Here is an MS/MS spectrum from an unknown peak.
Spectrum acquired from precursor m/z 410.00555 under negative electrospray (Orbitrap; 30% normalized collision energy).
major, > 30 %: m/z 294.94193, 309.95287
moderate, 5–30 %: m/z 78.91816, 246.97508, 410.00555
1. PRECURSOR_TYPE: [M-H]-
2. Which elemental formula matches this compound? C17H18BrNO4S
3. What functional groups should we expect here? carboxylic acid; sulfonamide; benzene ring; aryl bromide
4. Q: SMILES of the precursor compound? CC(C)C(NS(=O)(=O)c1ccc(-c2ccc(Br)cc2)cc1)C(=O)O
